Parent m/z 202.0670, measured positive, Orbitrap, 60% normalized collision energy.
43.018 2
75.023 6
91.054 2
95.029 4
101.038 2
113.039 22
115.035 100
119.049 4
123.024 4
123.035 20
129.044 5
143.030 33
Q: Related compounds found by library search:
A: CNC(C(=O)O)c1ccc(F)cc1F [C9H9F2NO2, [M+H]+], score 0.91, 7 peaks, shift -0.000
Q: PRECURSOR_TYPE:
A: [M+H]+
Q: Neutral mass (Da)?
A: 201.0601
Q: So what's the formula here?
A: C9H9F2NO2
Q: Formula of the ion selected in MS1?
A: C9H10F2NO2+
Q: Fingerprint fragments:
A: 91.054 = benzyl/tropylium
Q: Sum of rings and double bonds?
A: 5
Q: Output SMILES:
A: NC(CC(=O)O)c1ccc(F)cc1F
